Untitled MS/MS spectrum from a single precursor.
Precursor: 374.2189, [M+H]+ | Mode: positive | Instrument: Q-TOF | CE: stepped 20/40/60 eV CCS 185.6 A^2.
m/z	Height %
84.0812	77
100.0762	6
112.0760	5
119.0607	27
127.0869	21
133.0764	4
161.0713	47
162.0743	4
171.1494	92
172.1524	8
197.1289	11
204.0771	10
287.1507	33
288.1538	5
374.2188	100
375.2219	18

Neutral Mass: 373.2114
Precursor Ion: C19H28N5O3+
Fragments: 171.1494 C9H19N2O+, 161.0713 C9H9N2O+, 84.0812 C5H10N+
Formula: C19H27N5O3
Groups: tertiary amine, urea, benzene ring, morpholine, pyrrolidine, imidazole
Smiles: O=C(NCCn1c(=O)[nH]c2ccccc21)N1CCCC1CN1CCOCC1
